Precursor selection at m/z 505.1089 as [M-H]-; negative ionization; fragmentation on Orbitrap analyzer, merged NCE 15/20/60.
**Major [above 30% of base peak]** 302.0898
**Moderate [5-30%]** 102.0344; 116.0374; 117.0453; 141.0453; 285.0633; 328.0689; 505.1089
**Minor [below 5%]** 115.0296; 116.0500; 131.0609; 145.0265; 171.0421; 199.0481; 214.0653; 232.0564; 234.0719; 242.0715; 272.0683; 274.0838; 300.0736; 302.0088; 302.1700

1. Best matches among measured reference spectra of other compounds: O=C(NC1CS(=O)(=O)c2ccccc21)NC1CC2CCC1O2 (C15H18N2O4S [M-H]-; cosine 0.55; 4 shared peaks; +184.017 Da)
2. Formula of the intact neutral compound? C24H16F6N4O2
3. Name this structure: Metaflumizone
4. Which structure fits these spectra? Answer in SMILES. N(N=C(Cc1ccc(C#N)cc1)c1cccc(C(F)(F)F)c1)C(=O)Nc1ccc(OC(F)(F)F)cc1
